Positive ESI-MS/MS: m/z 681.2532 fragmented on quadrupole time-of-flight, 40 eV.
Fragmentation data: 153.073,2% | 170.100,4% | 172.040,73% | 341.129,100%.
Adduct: [2M+H]+
Neutral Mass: 340.1223
Formula: C19H17FN2O3
Rdbe: 12
Name: N-[2-(4-fluoro-3-methoxyphenyl)ethyl]-1-oxo-1,2-dihydroisoquinoline-4-carboxamide
Smiles: COc1cc(CCNC(=O)c2c[nH]c(=O)c3ccccc23)ccc1F
